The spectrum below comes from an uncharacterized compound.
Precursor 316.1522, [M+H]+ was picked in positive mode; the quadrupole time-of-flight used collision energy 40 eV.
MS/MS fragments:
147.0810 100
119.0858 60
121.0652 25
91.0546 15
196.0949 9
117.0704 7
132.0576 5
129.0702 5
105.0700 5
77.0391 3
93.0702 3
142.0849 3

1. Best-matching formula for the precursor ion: C16H21F3NO2+
2. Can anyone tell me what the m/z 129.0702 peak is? C10H9+
3. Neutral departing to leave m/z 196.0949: C8H8O
4. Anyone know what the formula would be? C16H20F3NO2
5. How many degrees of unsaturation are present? 6
6. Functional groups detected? amide, benzene ring, trifluoromethyl
7. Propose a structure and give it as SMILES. c12ccc(C)cc1CCC(C(=O)NCC(C)(C)C(F)(F)F)O2
